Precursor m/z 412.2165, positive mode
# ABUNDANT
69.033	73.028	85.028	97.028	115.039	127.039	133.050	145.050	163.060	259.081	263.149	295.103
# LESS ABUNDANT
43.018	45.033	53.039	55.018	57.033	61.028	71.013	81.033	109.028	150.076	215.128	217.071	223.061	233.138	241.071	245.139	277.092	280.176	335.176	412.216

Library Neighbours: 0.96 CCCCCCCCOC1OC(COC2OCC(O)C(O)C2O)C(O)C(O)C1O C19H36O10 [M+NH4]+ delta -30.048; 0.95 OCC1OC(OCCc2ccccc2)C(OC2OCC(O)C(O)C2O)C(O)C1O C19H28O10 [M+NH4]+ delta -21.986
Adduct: [M+NH4]+
Formula: C17H30O10
Class: Fatty acyl glycosides
Name: (Z)-3-Hexenylvicianoside
Smiles: CCC=CCCOC1OC(COC2OCC(O)C(O)C2O)C(O)C(O)C1O
Instrument: Orbitrap ID-X, MSn scans merged into one pseudo-MS2
Collision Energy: merged NCE 15/20/40/60
